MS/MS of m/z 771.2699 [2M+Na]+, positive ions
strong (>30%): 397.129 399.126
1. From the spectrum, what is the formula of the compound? C20H23ClN2O3
2. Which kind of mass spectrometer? Bruker timsTOF Pro 2
3. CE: 20/40/60 eV combined
4. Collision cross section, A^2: 276.7
